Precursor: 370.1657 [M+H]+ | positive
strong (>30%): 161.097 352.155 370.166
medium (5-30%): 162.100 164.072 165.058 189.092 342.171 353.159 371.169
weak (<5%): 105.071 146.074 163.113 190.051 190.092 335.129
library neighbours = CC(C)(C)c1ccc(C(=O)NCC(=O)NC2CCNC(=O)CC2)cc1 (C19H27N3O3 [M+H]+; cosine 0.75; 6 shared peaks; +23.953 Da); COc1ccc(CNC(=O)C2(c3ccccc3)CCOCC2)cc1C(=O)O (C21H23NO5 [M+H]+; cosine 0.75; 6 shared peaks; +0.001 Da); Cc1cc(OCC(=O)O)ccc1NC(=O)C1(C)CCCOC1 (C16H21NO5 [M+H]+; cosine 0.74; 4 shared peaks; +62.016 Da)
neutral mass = 369.1576
formula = C21H23NO5
precursor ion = C21H24NO5+
fragments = 352.155 C21H22NO4+, 164.072 C9H10NO2+, 161.097 C11H13O+
neutral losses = H2O (water) to 352.155
smiles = COc1cc(C2(C(=O)NCc3ccc(C(=O)O)c(OC)c3)CC2)ccc1C
instrument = Bruker timsTOF Pro 2
collision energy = 20 eV
ccs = 197.5
